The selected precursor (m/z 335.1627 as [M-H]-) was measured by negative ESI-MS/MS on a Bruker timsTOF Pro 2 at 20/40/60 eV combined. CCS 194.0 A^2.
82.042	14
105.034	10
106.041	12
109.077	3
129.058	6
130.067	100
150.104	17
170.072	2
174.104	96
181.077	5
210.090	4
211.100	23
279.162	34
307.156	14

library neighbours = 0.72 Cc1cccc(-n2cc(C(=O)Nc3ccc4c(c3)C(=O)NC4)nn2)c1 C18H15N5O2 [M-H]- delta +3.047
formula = C18H20N6O
name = N-(1-cyclopentyl-1H-pyrazol-5-yl)-1-(3-methylphenyl)-1H-1,2,3-triazole-4-carboxamide
smiles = Cc1cccc(-n2cc(C(=O)Nc3ccnn3C3CCCC3)nn2)c1
